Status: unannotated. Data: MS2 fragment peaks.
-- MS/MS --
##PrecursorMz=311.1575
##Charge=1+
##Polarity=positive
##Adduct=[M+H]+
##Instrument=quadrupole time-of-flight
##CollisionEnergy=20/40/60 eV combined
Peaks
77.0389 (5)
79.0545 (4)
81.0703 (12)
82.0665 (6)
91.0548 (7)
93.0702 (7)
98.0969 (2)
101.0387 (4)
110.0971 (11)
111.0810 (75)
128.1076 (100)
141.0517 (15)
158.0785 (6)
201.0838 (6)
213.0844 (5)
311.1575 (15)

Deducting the [M+H]+ adduct from the precursor gives 311.1575 - 1.0073 = 310.1502 Da.
Accurate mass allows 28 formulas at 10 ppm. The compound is C16H20F2N2O2 (+3.0 ppm, 7 rings plus double bonds).
Annotated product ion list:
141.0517 C8H7F2+, loss of C8H14N2O2
128.1076 C7H14NO+, loss of C9H7F2NO
111.0810 C7H11O+, loss of C9H10F2N2O
110.0971 C7H12N+, loss of C9H9F2NO2
93.0702 C7H9+, loss of C9H12F2N2O2
91.0548 C7H7+, loss of C9H14F2N2O2; benzyl/tropylium
81.0703 C6H9+, loss of C10H12F2N2O2
Fragment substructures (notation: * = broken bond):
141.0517 *CCc1cccc(F)c1F
128.1076 *NC1CC12CCOCC2
111.0810 *C1CC12CCOCC2
Final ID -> C1(NC(=O)NCCc2cccc(F)c2F)CC12CCOCC2 | C16H20F2N2O2
